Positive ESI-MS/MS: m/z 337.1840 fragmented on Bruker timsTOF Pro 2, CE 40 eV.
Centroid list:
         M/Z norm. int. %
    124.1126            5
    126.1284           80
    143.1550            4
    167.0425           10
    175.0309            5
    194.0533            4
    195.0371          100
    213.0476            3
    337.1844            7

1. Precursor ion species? [M+H]+
2. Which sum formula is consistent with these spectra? C17H22F2N4O
3. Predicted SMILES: CCN1CCC(CNC(=O)c2cccc3[nH]c(C(F)F)nc23)CC1
